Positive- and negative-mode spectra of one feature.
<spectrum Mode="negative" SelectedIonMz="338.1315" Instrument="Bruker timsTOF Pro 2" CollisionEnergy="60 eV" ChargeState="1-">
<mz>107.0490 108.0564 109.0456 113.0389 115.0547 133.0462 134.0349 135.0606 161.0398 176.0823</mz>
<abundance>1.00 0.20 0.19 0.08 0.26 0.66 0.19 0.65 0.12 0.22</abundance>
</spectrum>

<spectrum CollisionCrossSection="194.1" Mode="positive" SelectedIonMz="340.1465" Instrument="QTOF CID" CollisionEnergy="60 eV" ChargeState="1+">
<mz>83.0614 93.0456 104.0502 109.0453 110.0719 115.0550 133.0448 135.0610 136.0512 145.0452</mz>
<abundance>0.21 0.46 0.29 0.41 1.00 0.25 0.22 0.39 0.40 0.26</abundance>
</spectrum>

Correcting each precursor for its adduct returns 339.1388 from 338.1315 as [M-H]-; 339.1392 from 340.1465 as [M+H]+.
Which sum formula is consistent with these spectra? C19H18FN3O2
Identify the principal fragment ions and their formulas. from the [M-H]- precursor, 176.0823 C9H10N3O-, 135.0606 C9H8F-, 133.0462 C9H6F-, 115.0547 C9H7-, 108.0564 C5H6N3-
Structure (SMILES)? O=C(Nc1ccc(NC(=O)C2CC2c2cccc(F)c2)cn1)C1CC1
